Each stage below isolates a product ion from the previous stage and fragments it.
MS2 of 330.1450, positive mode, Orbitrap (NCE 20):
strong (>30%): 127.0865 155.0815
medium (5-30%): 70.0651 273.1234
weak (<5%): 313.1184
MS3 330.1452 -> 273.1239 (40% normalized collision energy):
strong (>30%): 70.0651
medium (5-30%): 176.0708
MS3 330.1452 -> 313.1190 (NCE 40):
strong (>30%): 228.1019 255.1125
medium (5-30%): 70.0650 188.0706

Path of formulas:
C17H20N3O4+ -(C2H3NO)-> C15H17N2O3+
C17H20N3O4+ -(H3N)-> C17H17N2O4+
1. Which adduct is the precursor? [M+H]+
2. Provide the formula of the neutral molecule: C17H19N3O4
3. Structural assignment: O=C(Nc1ccc2c(C)cc(=O)oc2c1)C1CCCN1C(=O)CN
